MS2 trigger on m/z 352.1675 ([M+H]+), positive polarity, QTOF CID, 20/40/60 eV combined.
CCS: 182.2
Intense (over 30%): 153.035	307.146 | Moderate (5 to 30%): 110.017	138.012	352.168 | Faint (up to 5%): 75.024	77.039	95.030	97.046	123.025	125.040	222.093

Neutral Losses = CH3NO (formamide (or NH3 + CO)) to 307.146
Formula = C17H22FN3O4
Groups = amide; methoxy; tertiary amine; benzene ring; piperazine; aryl fluoride
Smiles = COc1cccc(F)c1C(=O)N1CCN(C2(C(N)=O)CCOC2)CC1
